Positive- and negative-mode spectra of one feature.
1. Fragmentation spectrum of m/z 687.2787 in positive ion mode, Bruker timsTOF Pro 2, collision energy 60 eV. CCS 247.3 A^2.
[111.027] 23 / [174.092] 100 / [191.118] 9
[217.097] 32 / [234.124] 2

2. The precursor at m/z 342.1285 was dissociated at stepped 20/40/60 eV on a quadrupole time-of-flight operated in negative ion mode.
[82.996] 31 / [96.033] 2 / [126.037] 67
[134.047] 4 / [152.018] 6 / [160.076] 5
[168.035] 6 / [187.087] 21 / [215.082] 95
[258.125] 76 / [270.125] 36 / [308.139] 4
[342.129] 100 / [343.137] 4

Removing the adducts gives 343.1357 from 687.2787 as [2M+H]+; 343.1358 from 342.1285 as [M-H]-.
formula	C18H21N3O2S
fragments	from the [2M+H]+ precursor, 217.097 C12H13N2O2+, 191.118 C11H15N2O+, 174.092 C11H12NO+, 111.027 C6H7S+
smiles	C1CC(=O)N(c2cccc(CNC(=O)NC(C)c3cccs3)c2)C1
name	1-{[3-(2-oxopyrrolidin-1-yl)phenyl]methyl}-3-[1-(thiophen-2-yl)ethyl]urea
